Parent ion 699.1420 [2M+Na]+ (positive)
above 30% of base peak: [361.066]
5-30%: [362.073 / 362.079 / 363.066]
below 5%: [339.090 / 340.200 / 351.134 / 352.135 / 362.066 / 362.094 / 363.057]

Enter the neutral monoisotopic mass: 338.0759. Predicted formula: C15H18N2O3S2. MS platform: Bruker timsTOF Pro 2. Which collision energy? 40 eV. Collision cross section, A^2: 245.7.
